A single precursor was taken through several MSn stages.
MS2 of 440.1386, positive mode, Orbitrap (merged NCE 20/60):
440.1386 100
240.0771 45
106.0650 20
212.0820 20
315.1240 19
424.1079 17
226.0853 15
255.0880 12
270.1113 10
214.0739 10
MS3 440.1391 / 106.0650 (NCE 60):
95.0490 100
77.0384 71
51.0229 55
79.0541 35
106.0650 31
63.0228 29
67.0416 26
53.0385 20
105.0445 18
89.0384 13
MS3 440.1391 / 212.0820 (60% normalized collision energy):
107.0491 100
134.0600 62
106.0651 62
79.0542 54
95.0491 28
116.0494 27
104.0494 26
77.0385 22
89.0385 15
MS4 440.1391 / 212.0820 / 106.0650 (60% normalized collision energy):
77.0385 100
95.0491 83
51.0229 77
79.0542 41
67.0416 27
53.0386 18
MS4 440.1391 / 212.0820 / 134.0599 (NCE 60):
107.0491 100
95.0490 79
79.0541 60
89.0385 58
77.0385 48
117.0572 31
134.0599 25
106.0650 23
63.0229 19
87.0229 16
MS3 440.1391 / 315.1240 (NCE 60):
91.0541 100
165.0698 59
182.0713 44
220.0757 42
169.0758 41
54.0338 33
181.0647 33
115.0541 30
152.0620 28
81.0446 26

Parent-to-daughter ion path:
C21H22N5O4S+, minus C14H14N4O4S gives C7H8N+
C21H22N5O4S+, minus C9H12N2O3S gives C12H10N3O+, minus C5H2N2O gives C7H8N+
C21H22N5O4S+, minus C2H7NO3S gives C19H15N4O+
- Which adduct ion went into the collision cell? [M+H]+
- Identify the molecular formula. C21H21N5O4S
- Give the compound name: IRAK inhibitor 3
- What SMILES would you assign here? COc1ccc(-c2cnc3ccc(NCc4ccc(S(N)(=O)=O)cc4)nn23)cc1OC
